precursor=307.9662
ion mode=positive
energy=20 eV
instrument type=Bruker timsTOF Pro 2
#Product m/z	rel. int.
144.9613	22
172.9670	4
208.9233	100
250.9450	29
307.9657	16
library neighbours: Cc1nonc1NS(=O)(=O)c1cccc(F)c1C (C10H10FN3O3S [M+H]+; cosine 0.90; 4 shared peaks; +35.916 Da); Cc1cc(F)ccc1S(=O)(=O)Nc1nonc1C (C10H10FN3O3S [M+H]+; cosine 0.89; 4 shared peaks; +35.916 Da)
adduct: [M+H]+
neutral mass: 306.9585
formula: C9H7Cl2N3O3S
fragments: 208.9233 C6H3Cl2O2S+; 144.9613 C6H3Cl2+
smiles: Clc1cc(Cl)cc(S(=O)(=O)Nc2nonc2C)c1
name: 3,5-dichloro-N-(4-methyl-1,2,5-oxadiazol-3-yl)benzene-1-sulfonamide
